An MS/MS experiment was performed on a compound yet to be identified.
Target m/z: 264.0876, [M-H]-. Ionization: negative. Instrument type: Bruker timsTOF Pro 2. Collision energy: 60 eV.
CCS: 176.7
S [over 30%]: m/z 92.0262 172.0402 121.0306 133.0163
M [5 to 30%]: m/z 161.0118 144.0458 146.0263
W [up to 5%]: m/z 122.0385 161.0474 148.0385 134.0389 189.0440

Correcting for [M-H]-, the parent compound comes out at 264.0876 + 1.0073 = 265.0949 Da.
Accurate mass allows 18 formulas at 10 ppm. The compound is C13H15NO5 (-0.6 ppm, 7 rings plus double bonds).
Product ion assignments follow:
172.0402 C10H6NO2-, loss of C3H8O3
146.0263 C8H4NO2-, loss of C5H10O3
144.0458 C9H6NO-, loss of C4H8O4
134.0389 C8H6O2-, loss of C5H8NO3
122.0385 C7H6O2-, loss of C6H8NO3
121.0306 C7H5O2-, loss of C6H9NO3
92.0262 C6H4O-, loss of C7H10NO4
The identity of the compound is COc1ccc(C(=O)NC2(C(=O)O)CC2)c(OC)c1, formula C13H15NO5.
